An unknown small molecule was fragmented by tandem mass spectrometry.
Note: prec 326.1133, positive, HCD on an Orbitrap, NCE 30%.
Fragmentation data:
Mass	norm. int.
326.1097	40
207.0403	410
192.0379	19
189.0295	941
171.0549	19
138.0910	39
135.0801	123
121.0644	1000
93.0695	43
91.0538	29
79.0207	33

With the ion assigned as [M+H]+, the free molecule has mass 326.1133 - 1.0073 = 325.1060.
Candidate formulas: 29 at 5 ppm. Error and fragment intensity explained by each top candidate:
C15H17F2N3OS 0.0 ppm, 100%
C17H15N3O4 -0.7 ppm, 98%
C10H15N9O2S -2.8 ppm, 100%
C10H12FN9O3 +4.0 ppm, 99%
Rather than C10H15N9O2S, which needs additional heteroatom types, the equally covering C17H15N3O4 is selected (-0.7 ppm, RDBE 12).
Assign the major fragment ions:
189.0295 C9H5N2O3+, loss of C8H11NO
138.0910 C8H12NO+, loss of C9H4N2O3
121.0644 C8H9O+, loss of C9H7N3O3
93.0695 C7H9+, loss of C10H7N3O4
Parts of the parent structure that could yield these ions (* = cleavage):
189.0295 *C(=O)c1c(O)nc2ccccn2c1=O
138.0910 *NCc1ccccc1OC
121.0644 *Cc1ccccc1OC
93.0695 *Cc1ccccc1*
Final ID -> C(=O)(NCc1ccccc1OC)c1c(O)nc2ccccn2c1=O | C17H15N3O4
